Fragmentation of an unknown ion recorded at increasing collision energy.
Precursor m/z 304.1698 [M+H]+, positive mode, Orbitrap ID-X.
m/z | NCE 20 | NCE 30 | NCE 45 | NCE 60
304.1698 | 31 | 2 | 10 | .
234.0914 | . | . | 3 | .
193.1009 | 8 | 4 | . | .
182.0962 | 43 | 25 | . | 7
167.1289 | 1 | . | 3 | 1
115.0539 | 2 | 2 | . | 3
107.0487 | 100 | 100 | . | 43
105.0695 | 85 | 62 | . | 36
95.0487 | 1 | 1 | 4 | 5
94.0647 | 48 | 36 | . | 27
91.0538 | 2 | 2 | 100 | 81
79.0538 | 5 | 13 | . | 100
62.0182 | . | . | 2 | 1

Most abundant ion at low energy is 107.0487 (C7H7O+); at high energy it is 79.0538 (C6H7+).
Q: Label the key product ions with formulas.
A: 182.0962 C13H12N+, 107.0487 C7H7O+, 105.0695 C8H9+, 94.0647 C6H8N+, 91.0538 C7H7+, 79.0538 C6H7+
Q: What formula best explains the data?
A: C21H21NO
Q: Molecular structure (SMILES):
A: OC(CC(Nc1ccccc1)c1ccccc1)c1ccccc1
